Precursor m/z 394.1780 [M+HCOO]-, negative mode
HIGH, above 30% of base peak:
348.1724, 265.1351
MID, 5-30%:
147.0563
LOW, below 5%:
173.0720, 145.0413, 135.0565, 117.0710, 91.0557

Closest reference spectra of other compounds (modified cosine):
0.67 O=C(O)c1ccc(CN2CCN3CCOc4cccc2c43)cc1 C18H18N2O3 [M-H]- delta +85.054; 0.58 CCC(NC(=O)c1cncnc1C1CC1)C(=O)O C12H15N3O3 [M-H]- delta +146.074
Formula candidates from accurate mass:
C9H26F2N7O3P (-1.4 ppm), C21H23N3O2 (+2.2 ppm), C17H19N9 (+9.9 ppm); 39 CHNOPSFCl formulas within 10 ppm
Formula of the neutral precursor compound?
C21H23N3O2
MS2 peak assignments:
348.1724 C21H22N3O2-; 265.1351 C17H17N2O-; 147.0563 C8H7N2O-
What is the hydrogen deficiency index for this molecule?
12
In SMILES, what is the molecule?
C1C(Cc2ccccc2)CN1C(=O)c1cccc(NC(=O)NC2CC2)c1
Instrument:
Bruker timsTOF Pro 2
Collision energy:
stepped 20/40/60 eV
Collision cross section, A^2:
202.4
